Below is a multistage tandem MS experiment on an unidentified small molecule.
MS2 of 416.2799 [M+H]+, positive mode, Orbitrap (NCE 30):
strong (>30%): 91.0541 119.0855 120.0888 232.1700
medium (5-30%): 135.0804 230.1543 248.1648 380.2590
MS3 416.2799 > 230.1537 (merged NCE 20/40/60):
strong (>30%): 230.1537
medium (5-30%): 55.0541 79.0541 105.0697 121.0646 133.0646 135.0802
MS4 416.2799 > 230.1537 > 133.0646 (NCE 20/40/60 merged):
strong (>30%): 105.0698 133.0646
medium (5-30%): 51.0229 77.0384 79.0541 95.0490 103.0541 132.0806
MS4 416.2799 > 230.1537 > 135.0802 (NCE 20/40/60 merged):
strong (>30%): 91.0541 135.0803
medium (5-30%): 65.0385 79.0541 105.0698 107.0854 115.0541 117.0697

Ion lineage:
C25H38NO4+ -(C10H18O3)-> C15H20NO+ -(C6H11N)-> C9H9O+
C25H38NO4+ -(C10H18O3)-> C15H20NO+ -(C6H9N)-> C9H11O+
formula	C25H37NO4
class	Benzyl alcohols
smiles	c1ccc(CCCCOCCCCCCNCC(O)c2ccc(O)c(CO)c2)cc1
name	salmeterol
